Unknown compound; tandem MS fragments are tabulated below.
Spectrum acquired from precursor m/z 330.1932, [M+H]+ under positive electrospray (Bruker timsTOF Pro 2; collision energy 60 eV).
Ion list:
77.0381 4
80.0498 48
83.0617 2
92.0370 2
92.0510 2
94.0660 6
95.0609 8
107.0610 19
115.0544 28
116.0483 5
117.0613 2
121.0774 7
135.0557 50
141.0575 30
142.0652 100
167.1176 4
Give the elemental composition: C17H23N5O2
Suggested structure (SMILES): CNc1ccc(C(=O)NCC2CCCOC2c2ccnn2C)cn1
